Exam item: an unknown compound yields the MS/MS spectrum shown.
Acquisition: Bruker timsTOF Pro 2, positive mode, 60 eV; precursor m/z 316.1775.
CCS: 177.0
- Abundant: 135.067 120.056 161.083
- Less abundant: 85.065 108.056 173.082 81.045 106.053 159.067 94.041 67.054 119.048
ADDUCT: [M+H]+
NEUTRAL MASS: 315.1695
PRECURSOR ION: C16H22N5O2+
FORMULA: C16H21N5O2
RDBE: 9
GROUPS: amide; pyrrolidine; imidazole
SMILES: O=C(C1CCCCO1)N1CCC(Nc2ccc3nccn3n2)C1
